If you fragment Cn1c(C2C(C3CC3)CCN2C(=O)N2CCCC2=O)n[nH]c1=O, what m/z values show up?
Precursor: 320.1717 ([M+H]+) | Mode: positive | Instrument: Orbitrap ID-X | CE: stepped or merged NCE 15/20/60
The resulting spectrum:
| m/z (Th) | Relative [%] |
| :--- | :--- |
| 69.033 | 11 |
| 81.070 | 9 |
| 86.060 | 11 |
| 93.070 | 10 |
| 100.050 | 12 |
| 110.096 | 17 |
| 112.050 | 22 |
| 141.066 | 15 |
| 164.082 | 11 |
| 192.113 | 38 |
| 235.119 | 100 |
| 320.172 | 58 |
